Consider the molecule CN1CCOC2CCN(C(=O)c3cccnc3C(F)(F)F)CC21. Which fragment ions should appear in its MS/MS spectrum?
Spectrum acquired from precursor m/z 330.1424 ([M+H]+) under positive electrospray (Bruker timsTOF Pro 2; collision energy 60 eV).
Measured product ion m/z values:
**low (≤ 5 %)** 76.0193
**mid (5–30 %)** 96.0250, 174.0166 [C7H3F3NO+]
**high (> 30 %)** 146.0219 [C6H3F3N+]
Ion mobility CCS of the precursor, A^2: 171.6
